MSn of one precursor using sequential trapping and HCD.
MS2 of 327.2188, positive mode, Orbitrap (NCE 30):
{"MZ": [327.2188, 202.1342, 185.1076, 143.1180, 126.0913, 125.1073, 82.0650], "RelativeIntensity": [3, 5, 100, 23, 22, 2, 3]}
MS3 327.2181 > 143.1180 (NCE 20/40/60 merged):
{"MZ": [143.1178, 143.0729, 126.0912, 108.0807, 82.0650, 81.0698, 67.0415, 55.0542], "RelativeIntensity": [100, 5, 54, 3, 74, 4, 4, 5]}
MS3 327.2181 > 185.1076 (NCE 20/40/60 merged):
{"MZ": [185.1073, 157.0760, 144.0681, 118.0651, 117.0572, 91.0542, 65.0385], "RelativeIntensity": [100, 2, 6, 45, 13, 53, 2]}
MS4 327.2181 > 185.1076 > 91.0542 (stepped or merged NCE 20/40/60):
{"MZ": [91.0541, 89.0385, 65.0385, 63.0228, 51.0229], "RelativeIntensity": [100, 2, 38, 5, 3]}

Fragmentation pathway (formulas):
C19H27N4O+ -(C12H12N2)-> C7H15N2O+
C19H27N4O+ -(C7H14N2O)-> C12H13N2+ -(C5H6N2)-> C7H7+
ADDUCT	[M+H]+
FORMULA	C19H26N4O
SMILES	N1CCC(CCC(=O)NC(CC)c2ncc(-c3ccccc3)[nH]2)C1
